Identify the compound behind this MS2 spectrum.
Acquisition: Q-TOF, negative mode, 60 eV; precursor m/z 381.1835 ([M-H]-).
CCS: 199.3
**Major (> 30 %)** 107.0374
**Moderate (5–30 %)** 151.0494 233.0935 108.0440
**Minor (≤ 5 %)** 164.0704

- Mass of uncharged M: 382.1893
- Major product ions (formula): 233.0935 C12H13N2O3-; 151.0494 C7H7N2O2-; 107.0374 C6H5NO-
- Identify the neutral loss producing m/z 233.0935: C10H12O
- State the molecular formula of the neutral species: C22H26N2O4
- Unsaturation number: 11
- Detected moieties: amide, phenol, alcohol, benzene ring, piperidine
- SMILES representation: CCC(=O)Nc1ccc(O)c(C(=O)N2CCCC(CO)(c3ccccc3)C2)c1
